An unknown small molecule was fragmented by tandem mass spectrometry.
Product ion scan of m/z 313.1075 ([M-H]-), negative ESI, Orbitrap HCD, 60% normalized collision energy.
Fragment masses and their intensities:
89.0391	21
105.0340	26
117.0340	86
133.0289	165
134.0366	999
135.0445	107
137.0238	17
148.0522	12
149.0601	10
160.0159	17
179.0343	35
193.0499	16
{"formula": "C18H18O5", "groups": "ester; phenol; methoxy; benzene ring", "smiles": "COc1cc(C=CC(=O)OCCc2ccc(O)cc2)ccc1O", "name": "p-Hydroxyphenethyl trans-ferulate"}
